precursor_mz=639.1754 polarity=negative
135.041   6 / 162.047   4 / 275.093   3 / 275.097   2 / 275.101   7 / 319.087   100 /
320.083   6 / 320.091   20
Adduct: [2M-H]-
Formula: C14H13FN4O4
Fragments: 162.047 C8H5FN3-
Smiles: O=C(O)C1CN(C(=O)c2cnn(-c3ccc(F)cc3)n2)CCO1
Name: 4-[2-(4-fluorophenyl)-2H-1,2,3-triazole-4-carbonyl]morpholine-2-carboxylic acid
Instrument: Bruker timsTOF Pro 2
Collision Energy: 40 eV
Ccs: 224.4
